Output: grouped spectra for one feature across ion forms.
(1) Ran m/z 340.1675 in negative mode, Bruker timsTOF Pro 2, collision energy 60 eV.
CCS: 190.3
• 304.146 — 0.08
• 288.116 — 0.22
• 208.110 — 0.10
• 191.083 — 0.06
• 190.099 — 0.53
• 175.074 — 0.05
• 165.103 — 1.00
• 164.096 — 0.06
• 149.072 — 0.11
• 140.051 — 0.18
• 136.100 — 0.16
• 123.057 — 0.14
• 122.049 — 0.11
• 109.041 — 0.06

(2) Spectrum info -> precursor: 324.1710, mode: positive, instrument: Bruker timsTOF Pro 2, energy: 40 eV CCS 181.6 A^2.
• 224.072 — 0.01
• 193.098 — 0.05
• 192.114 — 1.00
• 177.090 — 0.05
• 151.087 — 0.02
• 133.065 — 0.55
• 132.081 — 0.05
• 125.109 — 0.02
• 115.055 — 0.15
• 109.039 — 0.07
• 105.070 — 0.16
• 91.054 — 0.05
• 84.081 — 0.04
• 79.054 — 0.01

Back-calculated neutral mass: 341.1748 from 340.1675 as [M-H]-; 341.1743 from 324.1710 as [M+H-H2O]+.
1. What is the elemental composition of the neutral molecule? C19H23N3O3
2. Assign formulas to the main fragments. from the [M+H-H2O]+ precursor, 192.114 C10H14N3O+, 133.065 C9H9O+, 115.055 C9H7+, 109.039 C5H5N2O+, 105.070 C8H9+
3. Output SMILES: OC1Cc2ccccc2C1NC(=O)c1c(C)nc(C(C)(C)C)[nH]c1=O
4. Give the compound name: 2-tert-butyl-N-(2-hydroxy-2,3-dihydro-1H-inden-1-yl)-4-methyl-6-oxo-1,6-dihydropyrimidine-5-carboxamide
